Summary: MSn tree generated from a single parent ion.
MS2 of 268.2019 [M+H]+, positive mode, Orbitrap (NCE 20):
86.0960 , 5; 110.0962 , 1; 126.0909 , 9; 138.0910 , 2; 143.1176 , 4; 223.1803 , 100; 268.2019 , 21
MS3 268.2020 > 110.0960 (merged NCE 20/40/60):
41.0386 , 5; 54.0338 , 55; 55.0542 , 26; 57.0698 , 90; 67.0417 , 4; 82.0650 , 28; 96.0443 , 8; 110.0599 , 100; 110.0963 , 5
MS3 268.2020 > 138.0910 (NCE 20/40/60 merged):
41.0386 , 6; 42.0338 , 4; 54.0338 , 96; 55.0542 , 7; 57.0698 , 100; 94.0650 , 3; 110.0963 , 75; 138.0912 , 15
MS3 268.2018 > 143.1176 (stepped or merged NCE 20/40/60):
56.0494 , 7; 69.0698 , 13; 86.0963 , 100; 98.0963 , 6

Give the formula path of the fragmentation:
C14H26N3O2+ -(C7H14N2O2)-> C7H12N+
C14H26N3O2+ -(C6H14N2O)-> C8H12NO+
C14H26N3O2+ -(C7H11NO)-> C7H15N2O+
Q: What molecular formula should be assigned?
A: C14H25N3O2
Q: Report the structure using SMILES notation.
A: CC(C)C(C)(NCc1nc(C(C)(C)C)co1)C(N)=O
